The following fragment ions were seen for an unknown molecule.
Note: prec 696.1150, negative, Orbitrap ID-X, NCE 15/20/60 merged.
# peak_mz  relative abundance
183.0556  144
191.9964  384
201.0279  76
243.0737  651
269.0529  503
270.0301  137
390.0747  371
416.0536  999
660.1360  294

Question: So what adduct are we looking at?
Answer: [M+Cl]-
Question: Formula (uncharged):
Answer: C32H23ClF3N7O4
Question: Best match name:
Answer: EGFR-IN-8
Question: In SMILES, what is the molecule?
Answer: O=C(Nc1cccc(-c2nc(-c3ccc(NC(=O)c4cccnc4)cc3Cl)no2)c1)Nc1ccc(NC(=O)C2CC2)c(C(F)(F)F)c1
